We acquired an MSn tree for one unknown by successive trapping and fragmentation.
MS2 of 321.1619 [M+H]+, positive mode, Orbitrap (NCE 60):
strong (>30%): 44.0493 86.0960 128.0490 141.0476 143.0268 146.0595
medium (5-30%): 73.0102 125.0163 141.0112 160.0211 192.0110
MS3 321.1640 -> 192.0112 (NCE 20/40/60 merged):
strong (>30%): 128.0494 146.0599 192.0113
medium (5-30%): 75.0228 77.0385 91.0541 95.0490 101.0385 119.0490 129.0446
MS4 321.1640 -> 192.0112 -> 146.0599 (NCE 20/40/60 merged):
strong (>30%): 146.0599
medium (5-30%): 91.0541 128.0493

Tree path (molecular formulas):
C17H25N2O2S+ -(C8H19N)-> C9H6NO2S+
- Formula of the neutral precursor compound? C17H24N2O2S
- Connectivity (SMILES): CCCCN(CCCC)S(=O)(=O)c1cccc2cccnc12
